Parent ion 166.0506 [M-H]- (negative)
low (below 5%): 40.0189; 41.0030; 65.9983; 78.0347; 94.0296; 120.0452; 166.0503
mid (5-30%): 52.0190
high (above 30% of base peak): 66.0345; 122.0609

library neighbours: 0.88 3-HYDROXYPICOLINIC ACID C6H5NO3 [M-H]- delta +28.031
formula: C8H9NO3
precursor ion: C8H8NO3-
fragments: 122.0609 C7H8NO-, 66.0345 C4H4N-, 52.0190 C3H2N-
groups: carboxylic acid
smiles: O=C(O)c1onc2c1CCCC2
instrument: Orbitrap ID-X, MSn scans merged into one pseudo-MS2
collision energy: stepped or merged NCE 15/20/40/60
